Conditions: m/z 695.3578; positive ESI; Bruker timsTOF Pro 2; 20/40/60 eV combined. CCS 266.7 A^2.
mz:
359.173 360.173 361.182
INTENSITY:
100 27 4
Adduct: [2M+Na]+
Formula: C21H24N2O2
Fragments: 359.173 C21H24N2NaO2+
Rdbe: 11
